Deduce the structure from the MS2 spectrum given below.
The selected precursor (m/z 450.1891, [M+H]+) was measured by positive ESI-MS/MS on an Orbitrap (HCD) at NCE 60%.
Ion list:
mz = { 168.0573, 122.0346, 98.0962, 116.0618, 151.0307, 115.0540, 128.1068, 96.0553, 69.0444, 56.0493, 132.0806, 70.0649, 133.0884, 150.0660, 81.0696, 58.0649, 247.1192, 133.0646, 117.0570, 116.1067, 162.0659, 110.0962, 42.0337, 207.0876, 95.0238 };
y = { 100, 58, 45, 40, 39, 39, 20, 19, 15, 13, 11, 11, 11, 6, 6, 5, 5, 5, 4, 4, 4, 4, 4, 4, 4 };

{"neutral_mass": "449.1830", "precursor_ion": "C21H29ClN5O4+", "fragments": "168.0573 C9H11ClN+, 122.0346 C5H4N3O+, 98.0962 C6H12N+", "formula": "C21H28ClN5O4", "rdbe": "10", "groups": "amide; alcohol; urea; benzene ring; morpholine; pyrazole; aryl chloride", "smiles": "CC1CN(C(=O)Cn2cc(NC(=O)NCC(C)(O)c3cccc(Cl)c3)cn2)CC(C)O1"}
